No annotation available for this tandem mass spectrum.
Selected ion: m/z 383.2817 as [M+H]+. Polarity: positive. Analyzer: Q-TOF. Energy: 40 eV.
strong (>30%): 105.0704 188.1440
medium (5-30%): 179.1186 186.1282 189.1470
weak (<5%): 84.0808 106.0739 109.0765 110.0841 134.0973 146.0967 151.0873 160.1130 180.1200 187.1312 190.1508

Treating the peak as [M+H]+ leaves a neutral of 383.2817 - 1.0073 = 382.2744 Da.
23 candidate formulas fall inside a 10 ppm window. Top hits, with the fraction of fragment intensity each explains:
C20H35FN4O2 0.0 ppm, 84%
C21H39N2O2P -1.3 ppm, 84%
C23H34N4O +3.0 ppm, 88%
C20H38N4OS -5.8 ppm, 82%
C16H31FN10 +7.1 ppm, 80%
C23H34N4O was retained as the molecular formula: +3.0 ppm, RDBE 9, best fragment agreement.
Working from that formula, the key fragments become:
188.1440 C13H18N+, loss of C10H17N3O
186.1282 C13H16N+, loss of C10H19N3O
179.1186 C10H15N2O+, loss of C13H20N2
160.1130 C11H14N+, loss of C12H21N3O
146.0967 C10H12N+, loss of C13H23N3O
109.0765 C6H9N2+, loss of C17H26N2O
105.0704 C8H9+, loss of C15H26N4O
Pieces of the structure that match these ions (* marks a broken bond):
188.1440 *C1CCN(CCc2ccccc2)CC1
186.1282 *C1CCN(CCc2ccccc2)CC1
179.1186 *C1CCCOC1c1nccn1CC
109.0765 *C(*)c1nccn1CC
With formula C23H34N4O, the structure that explains the spectrum is CCn1ccnc1C1OCCCC1NC1CCN(CCc2ccccc2)CC1.
